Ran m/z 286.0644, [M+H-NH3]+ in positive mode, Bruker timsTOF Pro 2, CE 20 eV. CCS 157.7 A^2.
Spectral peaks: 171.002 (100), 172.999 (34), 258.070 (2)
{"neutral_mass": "302.0833", "precursor_ion": "C13H14ClFNO3+", "fragments": "171.002 C8H5ClFO+", "formula": "C13H16ClFN2O3", "rdbe": "6", "groups": "amide; methoxy; benzene ring; aryl fluoride; aryl chloride", "smiles": "c1(C)cc(C(=O)N(CCOC)CC(N)=O)c(Cl)cc1F", "name": "2-[1-(2-chloro-4-fluoro-5-methylphenyl)-N-(2-methoxyethyl)formamido]acetamide"}
